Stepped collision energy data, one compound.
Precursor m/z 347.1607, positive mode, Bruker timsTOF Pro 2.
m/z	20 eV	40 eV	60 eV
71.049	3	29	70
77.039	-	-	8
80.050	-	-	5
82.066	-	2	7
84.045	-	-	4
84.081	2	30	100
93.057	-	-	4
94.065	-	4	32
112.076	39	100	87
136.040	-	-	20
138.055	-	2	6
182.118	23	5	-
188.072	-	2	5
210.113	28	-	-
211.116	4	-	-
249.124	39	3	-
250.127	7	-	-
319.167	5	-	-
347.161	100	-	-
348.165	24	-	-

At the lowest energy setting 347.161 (C18H23N2O5+) is the base peak; at the highest, 84.081 (C5H10N+) is.
Which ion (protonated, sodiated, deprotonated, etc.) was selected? [M+H]+
Note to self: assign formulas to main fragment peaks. 249.124 C13H17N2O3+, 210.113 C11H16NO3+, 182.118 C10H16NO2+, 136.040 C7H6NO2+, 112.076 C6H10NO+, 94.065 C6H8N+, 84.081 C5H10N+, 71.049 C4H7O+
Assigned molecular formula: C18H22N2O5
Can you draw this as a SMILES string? O=C(Nc1ccc2c(c1)OCO2)C1CCN(C(=O)C2CCCO2)CC1
Exam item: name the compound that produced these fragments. N-(1,3-dioxaindan-5-yl)-1-(oxolane-2-carbonyl)piperidine-4-carboxamide
